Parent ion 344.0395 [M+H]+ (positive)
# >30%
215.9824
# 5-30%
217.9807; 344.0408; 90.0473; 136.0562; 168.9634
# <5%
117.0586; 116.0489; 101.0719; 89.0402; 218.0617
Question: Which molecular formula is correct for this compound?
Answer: C13H15BrFN3O2
Question: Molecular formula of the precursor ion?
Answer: C13H16BrFN3O2+
Question: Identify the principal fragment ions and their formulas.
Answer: 215.9824 C8H8BrFN+, 168.9634 C7H6Br+, 136.0562 C8H7FN+
Question: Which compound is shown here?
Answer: 4-{2-[(4-bromo-2-fluoro-3-methylphenyl)amino]acetyl}piperazin-2-one
Question: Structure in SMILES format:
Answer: Cc1c(Br)ccc(NCC(=O)N2CCNC(=O)C2)c1F
Question: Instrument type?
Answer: Bruker timsTOF Pro 2
Question: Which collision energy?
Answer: 20/40/60 eV combined
Question: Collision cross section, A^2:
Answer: 231.9
